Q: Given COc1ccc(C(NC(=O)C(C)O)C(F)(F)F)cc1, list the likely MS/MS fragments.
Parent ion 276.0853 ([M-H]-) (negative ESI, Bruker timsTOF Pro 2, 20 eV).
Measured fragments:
strong (>30%): 177.023 192.047 [C10H7FNO2-]
medium (5-30%): 212.053 [C10H8F2NO2-] 256.079 [C12H12F2NO3-] 276.085 [C12H13F3NO3-]
weak (<5%): 68.996 [CF3-] 134.061 [C8H8NO-]
CCS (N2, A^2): 158.8
